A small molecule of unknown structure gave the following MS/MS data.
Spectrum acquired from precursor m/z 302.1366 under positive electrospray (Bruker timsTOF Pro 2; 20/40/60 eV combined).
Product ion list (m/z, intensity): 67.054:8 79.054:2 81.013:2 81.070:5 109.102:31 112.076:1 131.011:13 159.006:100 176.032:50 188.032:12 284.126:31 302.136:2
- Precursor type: [M+H]+
- Best-fit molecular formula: C15H18F3NO2
- Name: 2,4,6-trifluoro-N-[(2-hydroxy-1-methylcyclohexyl)methyl]benzamide
- Canonical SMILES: CC1(CNC(=O)c2c(F)cc(F)cc2F)CCCCC1O
